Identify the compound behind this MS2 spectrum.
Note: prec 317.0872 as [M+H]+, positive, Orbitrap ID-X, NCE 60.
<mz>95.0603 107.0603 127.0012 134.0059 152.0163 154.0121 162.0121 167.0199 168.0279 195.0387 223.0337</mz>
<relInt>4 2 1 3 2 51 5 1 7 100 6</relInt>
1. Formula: C15H13FN4OS
2. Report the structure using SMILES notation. c12nc(N(C)CC(=O)Nc3cccnc3)sc1cccc2F
